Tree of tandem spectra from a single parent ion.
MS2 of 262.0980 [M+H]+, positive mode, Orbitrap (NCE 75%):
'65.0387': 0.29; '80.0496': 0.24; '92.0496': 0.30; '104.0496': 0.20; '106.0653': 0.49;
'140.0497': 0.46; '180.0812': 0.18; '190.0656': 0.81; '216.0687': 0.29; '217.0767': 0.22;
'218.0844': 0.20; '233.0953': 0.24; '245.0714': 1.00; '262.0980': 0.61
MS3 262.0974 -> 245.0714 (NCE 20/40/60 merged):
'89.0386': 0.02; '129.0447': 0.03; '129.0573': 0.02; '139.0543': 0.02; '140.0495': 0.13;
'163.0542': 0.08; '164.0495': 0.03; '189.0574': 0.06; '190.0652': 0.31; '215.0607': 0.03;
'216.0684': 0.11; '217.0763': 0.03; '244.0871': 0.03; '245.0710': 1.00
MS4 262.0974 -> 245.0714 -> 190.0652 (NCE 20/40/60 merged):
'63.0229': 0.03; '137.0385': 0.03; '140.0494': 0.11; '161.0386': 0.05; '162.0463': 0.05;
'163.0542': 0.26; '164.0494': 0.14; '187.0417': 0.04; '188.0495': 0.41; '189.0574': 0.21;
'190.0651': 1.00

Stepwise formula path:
C16H12N3O+ -(H3N)-> C16H9N2O+ -(C2HNO)-> C14H8N+
{"formula": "C16H11N3O", "class": "Benzoxazines / Phenoxazines", "smiles": "N=c1cc2oc3cc(N)ccc3nc-2c2ccccc12"}
